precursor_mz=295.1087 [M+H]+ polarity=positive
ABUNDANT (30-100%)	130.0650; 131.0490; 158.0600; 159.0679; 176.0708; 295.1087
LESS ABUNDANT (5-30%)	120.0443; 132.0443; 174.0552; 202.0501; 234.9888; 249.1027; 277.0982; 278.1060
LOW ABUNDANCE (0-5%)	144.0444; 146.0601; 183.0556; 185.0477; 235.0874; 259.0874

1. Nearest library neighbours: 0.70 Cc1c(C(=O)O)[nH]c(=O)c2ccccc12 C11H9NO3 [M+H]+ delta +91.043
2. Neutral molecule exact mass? 294.1004
3. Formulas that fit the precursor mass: C6H17ClF2N6O3 (-1.5 ppm), C17H14N2O3 (+3.3 ppm), C9H18F4N2O2S (-3.7 ppm); 19 CHNOPSFCl formulas within 5 ppm
4. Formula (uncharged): C17H14N2O3
5. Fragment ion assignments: 176.0708 C10H10NO2+; 159.0679 C10H9NO+; 158.0600 C10H8NO+; 131.0490 C9H7O+; 130.0650 C9H8N+
6. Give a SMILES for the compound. O=C(Nc1ccccc1)C12CC1C(=NO)c1ccccc1O2
7. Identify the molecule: PHCCC
8. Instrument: Orbitrap ID-X
9. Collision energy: NCE 20%
